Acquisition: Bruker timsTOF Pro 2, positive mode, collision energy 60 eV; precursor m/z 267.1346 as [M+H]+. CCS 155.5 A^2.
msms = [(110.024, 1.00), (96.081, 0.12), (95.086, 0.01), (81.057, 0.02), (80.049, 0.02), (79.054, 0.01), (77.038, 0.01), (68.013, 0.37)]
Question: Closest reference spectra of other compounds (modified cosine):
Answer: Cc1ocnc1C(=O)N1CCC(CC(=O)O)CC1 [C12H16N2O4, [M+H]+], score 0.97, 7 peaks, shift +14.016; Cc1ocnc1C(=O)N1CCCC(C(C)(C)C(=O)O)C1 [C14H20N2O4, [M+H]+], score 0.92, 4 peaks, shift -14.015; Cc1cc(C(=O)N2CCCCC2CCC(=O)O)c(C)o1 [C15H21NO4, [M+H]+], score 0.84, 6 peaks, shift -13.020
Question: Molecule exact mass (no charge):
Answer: 266.1267
Question: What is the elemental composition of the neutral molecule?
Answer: C13H18N2O4
Question: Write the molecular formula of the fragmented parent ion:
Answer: C13H19N2O4+
Question: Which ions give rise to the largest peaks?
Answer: 110.024 C5H4NO2+, 96.081 C6H10N+, 68.013 C3H2NO+
Question: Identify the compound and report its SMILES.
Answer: Cc1ocnc1C(=O)N1CCCC(CCC(=O)O)C1
Question: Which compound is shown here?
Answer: 3-[1-(5-methyl-1,3-oxazole-4-carbonyl)piperidin-3-yl]propanoic acid
